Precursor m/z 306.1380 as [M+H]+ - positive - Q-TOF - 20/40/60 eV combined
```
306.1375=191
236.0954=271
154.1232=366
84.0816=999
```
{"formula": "C16H20ClN3O", "precursor_ion": "C16H21ClN3O+", "groups": "amide; aniline nitrogen; nitrile; benzene ring; piperidine; aryl chloride", "smiles": "CCCC(=O)N1CCC(Nc2cccc(Cl)c2C#N)CC1"}
